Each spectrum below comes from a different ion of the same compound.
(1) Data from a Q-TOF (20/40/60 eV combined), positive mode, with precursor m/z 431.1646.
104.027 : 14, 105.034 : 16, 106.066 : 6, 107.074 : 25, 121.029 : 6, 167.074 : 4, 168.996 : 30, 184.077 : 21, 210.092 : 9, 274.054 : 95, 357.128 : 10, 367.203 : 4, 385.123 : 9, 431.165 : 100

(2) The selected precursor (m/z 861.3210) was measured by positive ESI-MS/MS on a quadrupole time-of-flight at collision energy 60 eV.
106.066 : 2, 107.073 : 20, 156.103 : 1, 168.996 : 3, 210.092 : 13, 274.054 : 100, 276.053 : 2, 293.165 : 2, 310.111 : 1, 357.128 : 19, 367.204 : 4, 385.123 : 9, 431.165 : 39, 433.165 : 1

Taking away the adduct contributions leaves 430.1573 from 431.1646 as [M+H]+; 430.1569 from 861.3210 as [2M+H]+.
Formula: C22H26N2O5S
Fragments: from the [M+H]+ precursor, 274.054 C14H12NO3S+, 184.077 C12H10NO+, 168.996 C7H5O3S+, 107.074 C7H9N+, 105.034 C7H5O+
Name: ethyl 1-{3-[methyl(phenyl)sulfamoyl]benzoyl}piperidine-4-carboxylate
Smiles: CCOC(=O)C1CCN(C(=O)c2cccc(S(=O)(=O)N(C)c3ccccc3)c2)CC1
